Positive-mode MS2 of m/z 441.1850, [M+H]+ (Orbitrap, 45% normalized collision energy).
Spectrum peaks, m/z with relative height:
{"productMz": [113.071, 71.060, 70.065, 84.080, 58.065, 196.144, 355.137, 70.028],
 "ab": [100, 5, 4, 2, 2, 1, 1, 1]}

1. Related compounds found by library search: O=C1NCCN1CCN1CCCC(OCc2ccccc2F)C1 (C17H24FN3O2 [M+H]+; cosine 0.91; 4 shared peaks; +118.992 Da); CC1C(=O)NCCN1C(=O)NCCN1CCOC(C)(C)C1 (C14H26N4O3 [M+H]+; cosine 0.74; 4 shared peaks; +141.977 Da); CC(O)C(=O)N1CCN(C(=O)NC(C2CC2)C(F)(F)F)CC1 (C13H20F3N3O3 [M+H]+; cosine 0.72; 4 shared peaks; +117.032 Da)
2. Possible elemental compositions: C24H26ClFN4O (-0.4 ppm), C21H35ClF2OS2 (-2.0 ppm), C19H28F4N2O3S (+4.7 ppm); 100 CHNOPSFCl formulas within 5 ppm
3. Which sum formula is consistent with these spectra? C24H26ClFN4O
4. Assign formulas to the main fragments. 113.071 C5H9N2O+; 71.060 C3H7N2+; 70.065 C4H8N+
5. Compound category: Substituted pyrroles
6. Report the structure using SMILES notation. C(CN1CCC(c2cn(-c3ccc(F)cc3)c3ccc(Cl)cc23)CC1)N1CCNC1=O
7. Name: Sertindole
